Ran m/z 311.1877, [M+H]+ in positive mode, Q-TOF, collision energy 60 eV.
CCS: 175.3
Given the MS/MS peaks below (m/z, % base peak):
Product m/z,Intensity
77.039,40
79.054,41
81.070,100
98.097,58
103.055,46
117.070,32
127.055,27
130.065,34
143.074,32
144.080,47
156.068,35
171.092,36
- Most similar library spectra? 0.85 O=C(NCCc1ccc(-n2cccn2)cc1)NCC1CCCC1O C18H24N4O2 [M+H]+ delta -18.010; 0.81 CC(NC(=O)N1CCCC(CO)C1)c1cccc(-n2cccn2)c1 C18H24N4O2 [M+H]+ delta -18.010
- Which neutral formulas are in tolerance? C14H30O5S (-3.1 ppm), C18H22N4O (+3.4 ppm), C14H28ClFN2O2 (-6.2 ppm); 22 CHNOPSFCl formulas within 10 ppm
- State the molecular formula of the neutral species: C18H22N4O
- What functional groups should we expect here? urea, benzene ring, piperidine, pyrrolidine, pyrazole
- Best-matching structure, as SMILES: CC(NC(=O)N1CC2CCC1C2)c1cccc(-n2cccn2)c1
